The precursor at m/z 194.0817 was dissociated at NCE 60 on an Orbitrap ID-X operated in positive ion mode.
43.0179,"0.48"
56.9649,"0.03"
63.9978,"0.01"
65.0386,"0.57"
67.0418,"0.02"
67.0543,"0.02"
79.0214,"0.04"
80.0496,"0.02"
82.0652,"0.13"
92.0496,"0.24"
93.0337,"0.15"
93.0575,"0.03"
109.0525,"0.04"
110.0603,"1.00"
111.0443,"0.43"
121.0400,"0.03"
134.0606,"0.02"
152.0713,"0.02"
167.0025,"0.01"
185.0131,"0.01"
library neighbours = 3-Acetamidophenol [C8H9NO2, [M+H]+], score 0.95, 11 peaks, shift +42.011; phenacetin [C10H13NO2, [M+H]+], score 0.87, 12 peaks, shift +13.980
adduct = [M+H]+
formula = C10H11NO3
fragments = 110.0603 C6H8NO+; 109.0525 C6H7NO+; 93.0575 C6H7N+; 93.0337 C6H5O+; 92.0496 C6H6N+; 82.0652 C5H8N+; 65.0386 C5H5+; 43.0179 C2H3O+
class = Benzenoids > Phenol esters
name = Diacetamate
smiles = CC(=O)Nc1ccc(OC(C)=O)cc1
